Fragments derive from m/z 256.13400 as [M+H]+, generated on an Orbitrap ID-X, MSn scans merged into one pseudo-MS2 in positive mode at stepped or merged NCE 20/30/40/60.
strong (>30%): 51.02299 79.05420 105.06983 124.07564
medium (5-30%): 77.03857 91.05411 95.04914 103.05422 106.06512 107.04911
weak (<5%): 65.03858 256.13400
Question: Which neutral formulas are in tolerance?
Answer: C13H18FNO3 (-1.4 ppm), C16H17NO2 (+3.1 ppm), C6H18FN7OS (-4.1 ppm); 9 CHNOPSFCl formulas within 5 ppm
Question: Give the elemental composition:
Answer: C16H17NO2
Question: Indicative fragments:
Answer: 91.05411 = benzyl/tropylium; 77.03857 = phenyl
Question: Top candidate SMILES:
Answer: Cc1ccc(O)c(NC(=O)CCc2ccccc2)c1
Question: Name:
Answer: N-(2-hydroxy-5-methylphenyl)-3-phenylpropanamide
